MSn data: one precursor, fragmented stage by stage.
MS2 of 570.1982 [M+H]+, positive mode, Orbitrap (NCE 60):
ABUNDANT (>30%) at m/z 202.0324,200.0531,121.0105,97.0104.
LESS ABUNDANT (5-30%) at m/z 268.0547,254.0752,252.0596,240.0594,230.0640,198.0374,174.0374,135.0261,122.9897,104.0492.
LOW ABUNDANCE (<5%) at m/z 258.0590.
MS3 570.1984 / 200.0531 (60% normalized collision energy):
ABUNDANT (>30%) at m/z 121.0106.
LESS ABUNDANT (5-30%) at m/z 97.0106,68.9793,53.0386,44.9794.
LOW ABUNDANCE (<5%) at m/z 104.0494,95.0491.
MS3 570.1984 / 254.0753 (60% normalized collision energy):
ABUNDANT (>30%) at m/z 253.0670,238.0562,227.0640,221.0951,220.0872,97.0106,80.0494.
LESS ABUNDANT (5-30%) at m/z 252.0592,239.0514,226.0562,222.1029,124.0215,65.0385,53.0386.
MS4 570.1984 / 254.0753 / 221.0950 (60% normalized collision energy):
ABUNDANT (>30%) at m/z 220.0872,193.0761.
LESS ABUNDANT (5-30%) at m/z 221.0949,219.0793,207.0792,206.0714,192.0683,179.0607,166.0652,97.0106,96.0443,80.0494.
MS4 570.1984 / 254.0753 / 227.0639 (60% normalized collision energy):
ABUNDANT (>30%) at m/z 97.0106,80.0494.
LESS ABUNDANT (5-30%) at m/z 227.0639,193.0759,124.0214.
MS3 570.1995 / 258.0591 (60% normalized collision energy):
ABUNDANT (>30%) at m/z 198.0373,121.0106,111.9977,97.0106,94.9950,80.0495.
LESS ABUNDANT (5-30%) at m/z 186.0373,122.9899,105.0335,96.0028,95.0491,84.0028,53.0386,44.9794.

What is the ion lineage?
C31H32N5O2S2+, minus C19H22N4O2S gives C12H10NS+
C31H32N5O2S2+, minus C17H20N2O2S gives C14H12N3S+, minus HS gives C14H11N3+
C31H32N5O2S2+, minus C17H20N2O2S gives C14H12N3S+, minus CHN gives C13H11N2S+
C31H32N5O2S2+, minus C17H20N4S gives C14H12NO2S+
Formula	C31H31N5O2S2
Smiles	COCCCc1sc(-c2ccccc2)nc1C(=O)Nc1ccccc1-c1nc2cc(CN3CCCC3)cnc2s1
